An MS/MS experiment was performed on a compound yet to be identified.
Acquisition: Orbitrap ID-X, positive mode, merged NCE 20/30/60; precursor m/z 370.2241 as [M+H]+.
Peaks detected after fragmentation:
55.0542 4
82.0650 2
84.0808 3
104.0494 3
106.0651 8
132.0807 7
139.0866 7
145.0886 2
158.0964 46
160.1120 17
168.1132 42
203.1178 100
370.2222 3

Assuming [M+H]+, what neutral mass results? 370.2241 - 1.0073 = 369.2168 Da.
5 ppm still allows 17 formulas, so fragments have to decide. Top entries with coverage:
C20H27N5O2 +0.9 ppm, 100%
C17H28FN5O3 -2.2 ppm, 100%
C15H28ClN9 +3.3 ppm, 80%
C18H32N3O3P -3.5 ppm, 100%
Fragment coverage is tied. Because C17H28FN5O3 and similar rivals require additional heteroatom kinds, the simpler C20H27N5O2 is chosen (+0.9 ppm; RDBE 10).
Fragment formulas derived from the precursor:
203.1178 C12H15N2O+, loss of C8H13N3O
168.1132 C8H14N3O+, loss of C12H14N2O
160.1120 C11H14N+, loss of C9H14N4O2
158.0964 C11H12N+, loss of C9H16N4O2
139.0866 C7H11N2O+, loss of C13H17N3O
132.0807 C9H10N+, loss of C11H18N4O2
106.0651 C7H8N+, loss of C13H20N4O2
55.0542 C4H7+, loss of C16H21N5O2
Possible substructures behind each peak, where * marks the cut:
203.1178 *C(=O)NCC1CCN(c2ccccc2)C1
168.1132 *N1CCCC(c2nc(C)no2)C1
160.1120 *CC1CCN(c2ccccc2)C1
158.0964 *CC1CCN(c2ccccc2)C1
Conclusion: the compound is n1c(C)noc1C1CCCN(C(=O)NCC2CCN(c3ccccc3)C2)C1, formula C20H27N5O2.
